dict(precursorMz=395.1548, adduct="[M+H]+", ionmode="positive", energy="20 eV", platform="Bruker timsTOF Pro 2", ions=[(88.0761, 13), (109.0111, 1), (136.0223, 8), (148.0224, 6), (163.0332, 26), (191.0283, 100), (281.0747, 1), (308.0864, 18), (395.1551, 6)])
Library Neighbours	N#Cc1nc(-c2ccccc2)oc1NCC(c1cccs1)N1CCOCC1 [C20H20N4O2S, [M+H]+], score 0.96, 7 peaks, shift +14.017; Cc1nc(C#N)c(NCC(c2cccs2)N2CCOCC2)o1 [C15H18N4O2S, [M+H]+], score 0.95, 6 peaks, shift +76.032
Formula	C21H22N4O2S
Precursor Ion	C21H23N4O2S+
Fragments	308.0864 C17H14N3OS+; 163.0332 C8H7N2S+; 148.0224 C8H6NS+; 136.0223 C7H6NS+; 88.0761 C4H10NO+
Smiles	Cc1ccc(-c2nc(C#N)c(NCC(c3cccs3)N3CCOCC3)o2)cc1
